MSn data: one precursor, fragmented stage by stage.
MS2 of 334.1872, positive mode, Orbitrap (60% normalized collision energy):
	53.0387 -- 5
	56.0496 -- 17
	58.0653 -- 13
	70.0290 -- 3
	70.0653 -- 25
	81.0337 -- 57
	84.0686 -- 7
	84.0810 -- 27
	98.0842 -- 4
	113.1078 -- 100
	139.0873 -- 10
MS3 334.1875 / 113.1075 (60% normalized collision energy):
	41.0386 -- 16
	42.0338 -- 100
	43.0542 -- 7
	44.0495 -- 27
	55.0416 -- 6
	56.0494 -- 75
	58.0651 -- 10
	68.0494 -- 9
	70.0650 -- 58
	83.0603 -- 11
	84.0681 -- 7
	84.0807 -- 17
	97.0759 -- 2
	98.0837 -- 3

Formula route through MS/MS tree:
C16H24N5O3+, minus C10H11N3O3 gives C6H13N2+
- What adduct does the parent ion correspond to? [M+H]+
- Which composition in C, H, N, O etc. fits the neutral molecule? C16H23N5O3
- Identify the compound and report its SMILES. CCc1noc(C(C)N2CCN(C(=O)NCc3ccco3)CC2)n1
